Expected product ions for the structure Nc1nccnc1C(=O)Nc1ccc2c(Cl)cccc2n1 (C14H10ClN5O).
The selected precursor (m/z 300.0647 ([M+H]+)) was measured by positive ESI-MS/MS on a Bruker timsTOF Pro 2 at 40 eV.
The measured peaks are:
67.0297	5
94.0404	59
122.0354	5
162.0110	22
179.0375	100
205.0172	3
